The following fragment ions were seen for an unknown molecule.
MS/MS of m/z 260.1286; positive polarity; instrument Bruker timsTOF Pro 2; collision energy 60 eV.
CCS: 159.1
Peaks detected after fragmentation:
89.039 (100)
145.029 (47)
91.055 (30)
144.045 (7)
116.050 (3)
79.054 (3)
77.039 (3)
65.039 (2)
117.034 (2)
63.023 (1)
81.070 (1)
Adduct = [M+H]+
Neutral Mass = 259.1208
Precursor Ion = C15H18NO3+
Fragments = 145.029 C9H5O2+, 91.055 C7H7+, 89.039 C7H5+
Diagnostic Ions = 77.039 = phenyl
Formula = C15H17NO3
Rdbe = 8
Groups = amide, benzene ring, furan
Smiles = CC1(NC(=O)c2cc3ccccc3o2)CCCOC1
